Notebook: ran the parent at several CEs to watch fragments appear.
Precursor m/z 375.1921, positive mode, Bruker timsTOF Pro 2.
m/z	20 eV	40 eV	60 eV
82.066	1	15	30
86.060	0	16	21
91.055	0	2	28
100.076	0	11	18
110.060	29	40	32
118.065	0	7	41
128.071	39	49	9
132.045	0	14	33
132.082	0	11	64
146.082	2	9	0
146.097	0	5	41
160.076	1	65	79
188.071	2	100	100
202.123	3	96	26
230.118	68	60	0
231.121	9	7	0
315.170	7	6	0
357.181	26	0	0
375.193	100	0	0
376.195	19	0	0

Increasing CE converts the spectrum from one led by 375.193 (C20H27N2O5+) to one led by 188.071 (C11H10NO2+).
- So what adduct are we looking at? [M+H]+
- For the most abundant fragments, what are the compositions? 357.181 C20H25N2O4+, 230.118 C14H16NO2+, 202.123 C13H16NO+, 188.071 C11H10NO2+, 160.076 C10H10NO+, 146.097 C10H12N+, 132.082 C9H10N+, 132.045 C8H6NO+
- Which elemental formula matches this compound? C20H26N2O5
- What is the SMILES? CC(C)c1ccc(N2CCC(C(=O)N3CCOC(CC(=O)O)C3)C2=O)cc1
